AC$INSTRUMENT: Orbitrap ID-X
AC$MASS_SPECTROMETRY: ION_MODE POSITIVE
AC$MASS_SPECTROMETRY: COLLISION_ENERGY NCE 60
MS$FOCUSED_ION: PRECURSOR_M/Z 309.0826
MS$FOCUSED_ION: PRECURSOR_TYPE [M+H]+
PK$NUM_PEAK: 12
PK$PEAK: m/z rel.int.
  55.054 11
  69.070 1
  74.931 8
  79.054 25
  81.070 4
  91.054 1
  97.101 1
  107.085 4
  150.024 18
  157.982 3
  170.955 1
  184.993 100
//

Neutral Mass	308.0750
Fragments	184.993 C7H6ClN2S+, 150.024 C7H6N2S+, 79.054 C6H7+
Formula	C15H17ClN2OS
Rdbe	8
Smiles	O=C(CCC1CCCC1)Nc1nc2ccc(Cl)cc2s1
